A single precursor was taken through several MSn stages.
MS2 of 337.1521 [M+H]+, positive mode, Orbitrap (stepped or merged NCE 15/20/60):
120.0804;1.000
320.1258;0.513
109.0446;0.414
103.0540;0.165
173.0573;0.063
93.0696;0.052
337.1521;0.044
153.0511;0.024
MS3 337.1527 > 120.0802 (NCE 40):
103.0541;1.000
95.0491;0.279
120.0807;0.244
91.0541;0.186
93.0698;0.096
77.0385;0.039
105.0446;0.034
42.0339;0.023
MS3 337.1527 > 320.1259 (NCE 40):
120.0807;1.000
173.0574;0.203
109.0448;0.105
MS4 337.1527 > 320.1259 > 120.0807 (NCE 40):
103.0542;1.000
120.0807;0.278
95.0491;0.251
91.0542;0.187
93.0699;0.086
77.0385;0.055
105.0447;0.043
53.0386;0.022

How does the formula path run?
C18H20F3N2O+ -(C10H10F3NO)-> C8H10N+
C18H20F3N2O+ -(H3N)-> C18H17F3NO+ -(C10H7F3O)-> C8H10N+
Question: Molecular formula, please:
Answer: C18H19F3N2O
Question: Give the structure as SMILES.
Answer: O=C(CC(c1ccccc1)C(F)(F)F)NCC(N)c1ccccc1
